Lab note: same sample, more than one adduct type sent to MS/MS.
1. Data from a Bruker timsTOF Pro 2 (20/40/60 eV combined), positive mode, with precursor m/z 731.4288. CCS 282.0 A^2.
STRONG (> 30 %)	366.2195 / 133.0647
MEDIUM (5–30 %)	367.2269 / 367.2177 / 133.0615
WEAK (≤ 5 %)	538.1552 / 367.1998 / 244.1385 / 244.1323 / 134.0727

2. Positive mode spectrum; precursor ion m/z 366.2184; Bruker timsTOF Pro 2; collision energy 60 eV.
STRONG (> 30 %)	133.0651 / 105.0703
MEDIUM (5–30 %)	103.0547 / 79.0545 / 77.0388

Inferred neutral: 365.2108 from 731.4288 as [2M+H]+, 365.2111 from 366.2184 as [M+H]+
FORMULA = C22H27N3O2
FRAGMENTS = from the [M+H]+ precursor, 133.0651 C9H9O+; 105.0703 C8H9+; 103.0547 C8H7+; 79.0545 C6H7+; 77.0388 C6H5+
SMILES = Cc1cc(C)cc(C(=O)N2CCCC(C(=O)NC(C)c3ccncc3)C2)c1
